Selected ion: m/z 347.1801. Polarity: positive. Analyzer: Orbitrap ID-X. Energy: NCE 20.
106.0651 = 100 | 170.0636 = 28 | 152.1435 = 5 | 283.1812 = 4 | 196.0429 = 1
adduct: [M+H]+
neutral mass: 346.1715
formula: C19H26N2O2S
smiles: C[S+]([O-])Cc1ccccc1NC(=O)NC1CC2CC1C1CCCC21
